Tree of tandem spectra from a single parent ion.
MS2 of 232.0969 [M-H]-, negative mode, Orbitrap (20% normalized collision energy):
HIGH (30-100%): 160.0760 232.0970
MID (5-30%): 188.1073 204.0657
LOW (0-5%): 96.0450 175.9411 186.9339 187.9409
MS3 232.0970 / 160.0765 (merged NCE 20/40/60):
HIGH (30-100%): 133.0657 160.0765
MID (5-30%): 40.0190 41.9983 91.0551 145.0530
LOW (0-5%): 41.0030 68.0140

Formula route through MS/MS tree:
C13H14NO3-, minus C3H4O2 gives C10H10NO-
What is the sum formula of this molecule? C13H15NO3
Candidate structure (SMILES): C1CC(NC(=O)c2cccc(C)c2)(C(=O)O)C1
